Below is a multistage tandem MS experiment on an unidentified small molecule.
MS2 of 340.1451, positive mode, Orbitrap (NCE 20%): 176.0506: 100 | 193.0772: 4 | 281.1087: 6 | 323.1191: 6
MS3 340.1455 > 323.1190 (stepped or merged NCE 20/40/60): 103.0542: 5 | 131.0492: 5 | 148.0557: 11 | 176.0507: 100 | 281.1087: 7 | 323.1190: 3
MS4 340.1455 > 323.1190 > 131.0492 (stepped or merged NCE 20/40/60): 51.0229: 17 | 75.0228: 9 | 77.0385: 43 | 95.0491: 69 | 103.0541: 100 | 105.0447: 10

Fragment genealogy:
C19H19FN3O2+ -(H3N)-> C19H16FN2O2+ -(C10H9FN2O)-> C9H7O+
1. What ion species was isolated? [M+H]+
2. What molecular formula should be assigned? C19H18FN3O2
3. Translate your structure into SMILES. O=C(NC(CC(N)=O)c1ccccc1)c1cn(C)c2ccc(F)cc12
